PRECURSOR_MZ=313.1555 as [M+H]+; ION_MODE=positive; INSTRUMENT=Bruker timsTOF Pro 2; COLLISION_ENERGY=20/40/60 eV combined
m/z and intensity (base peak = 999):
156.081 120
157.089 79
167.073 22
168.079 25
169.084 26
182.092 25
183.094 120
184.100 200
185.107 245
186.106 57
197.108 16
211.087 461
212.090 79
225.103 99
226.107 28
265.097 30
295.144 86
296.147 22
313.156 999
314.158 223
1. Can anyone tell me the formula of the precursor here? C18H21N2O3+
2. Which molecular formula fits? C18H20N2O3
3. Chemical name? 2,2-dimethyl-3-{[2-methyl-5-(pyridin-4-yl)phenyl]carbamoyl}propanoic acid
4. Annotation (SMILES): Cc1ccc(-c2ccncc2)cc1NC(=O)CC(C)(C)C(=O)O
